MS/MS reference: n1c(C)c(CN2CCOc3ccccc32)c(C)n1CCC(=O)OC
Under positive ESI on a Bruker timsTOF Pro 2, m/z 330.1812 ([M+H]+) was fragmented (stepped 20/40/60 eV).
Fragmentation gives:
(81.0574, 8)[C5H7N+] (82.0652, 10) (87.0440, 8)[C4H7O2+] (94.0656, 13)[C6H8N+] (96.0811, 33) (109.0765, 28)[C6H9N2+] (121.0765, 34)[C7H9N2+] (123.0921, 7)[C7H11N2+] (148.0764, 38)[C9H10NO+] (163.0873, 14)[C9H11N2O+] (195.1135, 75)[C10H15N2O2+] (330.1821, 100)[C18H24N3O3+]
Ion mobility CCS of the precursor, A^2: 178.4
